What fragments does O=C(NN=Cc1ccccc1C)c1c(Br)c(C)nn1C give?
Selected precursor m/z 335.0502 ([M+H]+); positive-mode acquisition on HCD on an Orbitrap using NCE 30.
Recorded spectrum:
s (30-100%): m/z 118.0651,174.9868
m (5-30%): m/z 91.0541,96.0682,161.0710,200.9660,217.9928,335.0506
w (0-5%): m/z 117.0573
